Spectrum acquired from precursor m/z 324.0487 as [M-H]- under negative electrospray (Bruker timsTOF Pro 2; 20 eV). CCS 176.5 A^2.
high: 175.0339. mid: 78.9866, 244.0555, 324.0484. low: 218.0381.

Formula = C13H15N3O3S2
Smiles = CS(=O)(=O)CCNC(=O)Nc1cc(-c2ccccc2)ns1
